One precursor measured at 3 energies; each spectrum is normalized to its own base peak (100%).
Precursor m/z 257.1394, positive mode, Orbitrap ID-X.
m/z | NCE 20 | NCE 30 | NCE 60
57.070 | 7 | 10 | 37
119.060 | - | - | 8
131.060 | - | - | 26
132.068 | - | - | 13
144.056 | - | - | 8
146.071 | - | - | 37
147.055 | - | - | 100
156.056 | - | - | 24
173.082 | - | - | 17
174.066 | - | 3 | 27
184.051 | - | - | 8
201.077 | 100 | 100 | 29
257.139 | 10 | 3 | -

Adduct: [M+H]+
Fragments: 201.077 C10H9N4O+; 173.082 C9H9N4+; 57.070 C4H9+
Formula: C14H16N4O
Smiles: CC(C)(C)n1cc(-c2cccc3[nH]c(=O)[nH]c23)cn1
